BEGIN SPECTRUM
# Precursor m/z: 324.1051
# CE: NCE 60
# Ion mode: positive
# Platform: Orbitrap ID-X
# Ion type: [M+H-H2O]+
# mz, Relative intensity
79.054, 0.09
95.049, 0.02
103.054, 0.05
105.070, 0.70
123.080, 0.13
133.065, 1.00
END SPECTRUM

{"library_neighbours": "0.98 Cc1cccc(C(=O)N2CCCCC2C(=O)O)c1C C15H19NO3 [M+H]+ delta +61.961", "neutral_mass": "341.1086", "candidate_formulas": "C11H15N7O6 (0.0 ppm), C19H19NO3S (-0.5 ppm), C13H20N5O2PS (+2.5 ppm), C12H25ClN3O2PS (-2.9 ppm), C14H19F4NO2S (+3.3 ppm); 33 CHNOPSFCl formulas within 5 ppm", "formula": "C19H19NO3S", "smiles": "c1coc(-c2csc(C(O)CNC(=O)c3ccc(C)cc3C)c2)c1"}
